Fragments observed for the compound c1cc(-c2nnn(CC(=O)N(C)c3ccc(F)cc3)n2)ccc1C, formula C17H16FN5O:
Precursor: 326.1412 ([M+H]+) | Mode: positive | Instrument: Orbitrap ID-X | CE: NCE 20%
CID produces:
(109.0447, 21)
(118.0651, 7)
(138.0713, 21)
(152.0505, 12)
(161.0821, 8)
(164.0506, 3)
(166.0662, 100)
(209.0833, 3)
(283.1241, 7)
(326.1407, 50)
